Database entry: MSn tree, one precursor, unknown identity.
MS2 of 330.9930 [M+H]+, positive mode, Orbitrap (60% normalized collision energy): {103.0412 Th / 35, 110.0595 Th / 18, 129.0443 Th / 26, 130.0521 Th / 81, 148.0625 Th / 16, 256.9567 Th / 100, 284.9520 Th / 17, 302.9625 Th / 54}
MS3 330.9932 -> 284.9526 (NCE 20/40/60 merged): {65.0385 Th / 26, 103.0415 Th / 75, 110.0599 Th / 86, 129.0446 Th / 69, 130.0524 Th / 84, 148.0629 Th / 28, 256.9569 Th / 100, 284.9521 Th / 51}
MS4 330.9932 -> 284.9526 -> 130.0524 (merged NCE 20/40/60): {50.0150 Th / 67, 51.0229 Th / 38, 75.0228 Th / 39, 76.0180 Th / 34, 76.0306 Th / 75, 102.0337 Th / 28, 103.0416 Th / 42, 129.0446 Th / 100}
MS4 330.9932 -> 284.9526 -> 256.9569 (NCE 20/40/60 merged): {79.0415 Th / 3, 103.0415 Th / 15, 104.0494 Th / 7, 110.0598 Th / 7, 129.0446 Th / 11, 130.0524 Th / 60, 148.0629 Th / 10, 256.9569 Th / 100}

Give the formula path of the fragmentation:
C11H12IN2O2+ -(C2H6O)-> C9H6IN2O+ -(CIO)-> C8H6N2+
C11H12IN2O2+ -(C2H6O)-> C9H6IN2O+ -(CO)-> C8H6IN2+
1. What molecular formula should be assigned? C11H11IN2O2
2. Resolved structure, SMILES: c1(C)ccc2nc(C(=O)OCC)c(I)n2c1
